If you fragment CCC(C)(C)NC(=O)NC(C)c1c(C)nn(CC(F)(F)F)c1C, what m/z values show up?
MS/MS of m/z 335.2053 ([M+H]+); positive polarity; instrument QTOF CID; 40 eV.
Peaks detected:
strong (>30%): 205.0953 248.1014
medium (5-30%): 179.0796
weak (<5%): 135.0921 185.0889
